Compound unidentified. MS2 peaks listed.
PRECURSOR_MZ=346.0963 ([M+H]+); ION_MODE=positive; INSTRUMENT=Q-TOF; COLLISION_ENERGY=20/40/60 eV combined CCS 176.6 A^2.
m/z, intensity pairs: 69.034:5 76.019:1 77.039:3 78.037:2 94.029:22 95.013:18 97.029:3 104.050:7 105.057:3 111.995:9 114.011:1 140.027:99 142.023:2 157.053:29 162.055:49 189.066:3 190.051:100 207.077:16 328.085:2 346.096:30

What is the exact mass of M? 345.0880
Annotate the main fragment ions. 207.077 C10H11N2O3+, 190.051 C10H8NO3+, 162.055 C9H8NO2+, 157.053 C7H10ClN2+, 140.027 C7H7ClN+, 111.995 C5H3ClN+, 104.050 C7H6N+, 94.029 C5H4NO+
The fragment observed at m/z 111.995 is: C5H3ClN+
What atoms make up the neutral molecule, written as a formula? C17H16ClN3O3
Hydrogen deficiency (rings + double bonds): 11
Contained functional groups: amide; pyridine; furan; aryl chloride
Canonical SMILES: Cc1oc(-c2ccco2)nc1CC(=O)NC(C)c1ccc(Cl)cn1
Identify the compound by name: N-[(1S)-1-(5-chloropyridin-2-yl)ethyl]-2-[2-(furan-2-yl)-5-methyl-1,3-oxazol-4-yl]acetamide
